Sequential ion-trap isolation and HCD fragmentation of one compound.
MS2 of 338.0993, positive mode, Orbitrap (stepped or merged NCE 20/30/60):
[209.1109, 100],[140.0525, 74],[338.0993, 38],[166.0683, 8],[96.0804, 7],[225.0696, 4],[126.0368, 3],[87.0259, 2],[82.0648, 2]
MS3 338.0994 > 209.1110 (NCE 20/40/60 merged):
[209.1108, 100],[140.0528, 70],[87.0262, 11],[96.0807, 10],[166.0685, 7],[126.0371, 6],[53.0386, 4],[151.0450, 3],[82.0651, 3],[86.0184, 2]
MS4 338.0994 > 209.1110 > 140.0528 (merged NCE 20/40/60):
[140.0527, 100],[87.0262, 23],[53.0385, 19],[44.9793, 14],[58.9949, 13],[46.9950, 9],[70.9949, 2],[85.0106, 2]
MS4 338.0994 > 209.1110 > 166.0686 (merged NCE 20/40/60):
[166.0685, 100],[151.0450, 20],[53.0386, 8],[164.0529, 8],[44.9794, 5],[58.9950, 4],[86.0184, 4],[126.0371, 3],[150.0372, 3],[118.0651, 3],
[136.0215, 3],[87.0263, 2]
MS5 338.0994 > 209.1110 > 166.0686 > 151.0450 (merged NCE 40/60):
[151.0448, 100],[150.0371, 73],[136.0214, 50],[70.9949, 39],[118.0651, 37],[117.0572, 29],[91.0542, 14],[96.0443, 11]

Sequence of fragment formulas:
C15H20N3O2S2+ -(C4H3NO2S)-> C11H17N2S+ -(C4H7N)-> C7H10NS+
C15H20N3O2S2+ -(C4H3NO2S)-> C11H17N2S+ -(C2H5N)-> C9H12NS+ -(CH3)-> C8H9NS+
Adduct: [M+H]+
Formula: C15H19N3O2S2
Smiles: Cc1nc(C2CCCN(Cc3nc(C(=O)O)cs3)C2)sc1C
